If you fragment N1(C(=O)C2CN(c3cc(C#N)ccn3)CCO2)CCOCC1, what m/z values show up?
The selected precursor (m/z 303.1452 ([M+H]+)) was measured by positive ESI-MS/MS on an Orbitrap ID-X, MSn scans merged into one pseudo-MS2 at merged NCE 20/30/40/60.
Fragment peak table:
MINOR | 160.0505 [C8H6N3O+] 158.0711 [C9H8N3+] 85.0521 [C4H7NO+] 69.0333 [C4H5O+]
MODERATE | 216.0767 [C11H10N3O2+] 170.0712 [C10H8N3+] 160.0868 [C9H10N3+] 146.0711 [C8H8N3+] 144.0555 [C8H6N3+] 105.0446 [C6H5N2+] 103.0290 [C6H3N2+] 76.0181 [C5H2N+]
MAJOR | 303.1452 [C15H19N4O3+] 188.0817 [C10H10N3O+] 132.0555 [C7H6N3+] 121.0395 [C6H5N2O+]
